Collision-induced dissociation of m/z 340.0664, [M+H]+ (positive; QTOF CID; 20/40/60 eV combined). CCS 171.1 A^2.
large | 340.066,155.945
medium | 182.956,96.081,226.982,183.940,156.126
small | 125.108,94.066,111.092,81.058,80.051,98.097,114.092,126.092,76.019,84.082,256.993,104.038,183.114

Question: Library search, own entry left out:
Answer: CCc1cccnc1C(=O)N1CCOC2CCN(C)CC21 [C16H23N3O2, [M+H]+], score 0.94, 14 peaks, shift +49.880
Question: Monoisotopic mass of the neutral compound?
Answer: 339.0582
Question: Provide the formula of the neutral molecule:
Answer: C14H18BrN3O2
Question: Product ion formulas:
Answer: 226.982 C8H8BrN2O+; 183.940 C6H3BrNO+; 182.956 C6H4BrN2+; 156.126 C8H16N2O+; 155.945 C5H3BrN+; 125.108 C7H13N2+; 96.081 C6H10N+; 94.066 C6H8N+
Question: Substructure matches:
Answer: amide, tertiary amine, pyridine, piperidine, morpholine, aryl bromide
Question: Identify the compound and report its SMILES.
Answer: CN1CCC2OCCN(C(=O)c3ncccc3Br)C2C1
Question: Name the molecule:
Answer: 3-bromo-2-{6-methyl-octahydro-2H-pyrido[4,3-b][1,4]oxazine-4-carbonyl}pyridine
